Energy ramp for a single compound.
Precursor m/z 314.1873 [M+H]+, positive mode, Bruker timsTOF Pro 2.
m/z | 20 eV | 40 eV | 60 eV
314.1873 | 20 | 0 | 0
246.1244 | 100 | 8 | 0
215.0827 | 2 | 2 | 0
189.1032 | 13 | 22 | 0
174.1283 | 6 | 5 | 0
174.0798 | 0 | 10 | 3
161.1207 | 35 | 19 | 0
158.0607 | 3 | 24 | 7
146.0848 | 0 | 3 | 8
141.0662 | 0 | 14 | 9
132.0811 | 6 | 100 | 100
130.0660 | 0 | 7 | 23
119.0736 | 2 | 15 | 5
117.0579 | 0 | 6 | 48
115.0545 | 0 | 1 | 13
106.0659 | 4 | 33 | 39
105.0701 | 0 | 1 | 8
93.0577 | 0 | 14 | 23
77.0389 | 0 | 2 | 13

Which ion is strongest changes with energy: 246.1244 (C13H16N3O2+) at the low end, 132.0811 (C9H10N+) at the high end.
fragments	246.1244 C13H16N3O2+, 161.1207 C11H15N+, 141.0662 C6H9N2O2+, 132.0811 C9H10N+, 130.0660 C9H8N+, 119.0736 C8H9N+, 117.0579 C8H7N+, 115.0545 C9H7+
formula	C18H23N3O2
smiles	Cn1c(CN(c2ccccc2)C2CCCC2)cc(=O)n(C)c1=O
